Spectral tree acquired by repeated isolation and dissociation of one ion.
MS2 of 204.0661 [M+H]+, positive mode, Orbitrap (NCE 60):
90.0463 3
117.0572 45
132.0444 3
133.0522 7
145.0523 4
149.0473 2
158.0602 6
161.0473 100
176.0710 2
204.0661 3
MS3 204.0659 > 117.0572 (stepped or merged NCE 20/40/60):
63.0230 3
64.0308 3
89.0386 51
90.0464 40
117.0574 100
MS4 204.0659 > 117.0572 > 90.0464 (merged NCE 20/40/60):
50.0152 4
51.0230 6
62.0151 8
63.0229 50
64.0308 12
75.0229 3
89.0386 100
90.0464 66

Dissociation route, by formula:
C11H10NO3+ -(C3H3O3)-> C8H7N+ -(CHN)-> C7H6+
Best-fit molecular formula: C11H9NO3. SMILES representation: COc1ccc2nccc(C(=O)O)c2c1. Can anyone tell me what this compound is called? Quininic acid. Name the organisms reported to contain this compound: Abutilon theophrasti.
